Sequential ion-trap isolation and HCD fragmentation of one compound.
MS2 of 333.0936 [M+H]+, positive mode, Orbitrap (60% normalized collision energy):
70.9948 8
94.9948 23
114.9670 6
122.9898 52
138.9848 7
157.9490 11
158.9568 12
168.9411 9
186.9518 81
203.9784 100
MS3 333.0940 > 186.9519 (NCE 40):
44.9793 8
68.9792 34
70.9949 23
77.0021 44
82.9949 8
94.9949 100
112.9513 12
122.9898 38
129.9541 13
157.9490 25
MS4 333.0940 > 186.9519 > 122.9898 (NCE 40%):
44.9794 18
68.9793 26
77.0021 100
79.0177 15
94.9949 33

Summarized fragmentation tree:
C13H21N2O4S2+ -(C7H18N2O)-> C6H3O3S2+ -(O2S)-> C6H3OS+
formula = C13H20N2O4S2
name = N,3-dimethyl-N-[(oxan-3-yl)methyl]-5-sulfamoylthiophene-2-carboxamide
smiles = Cc1cc(S(N)(=O)=O)sc1C(=O)N(C)CC1CCCOC1
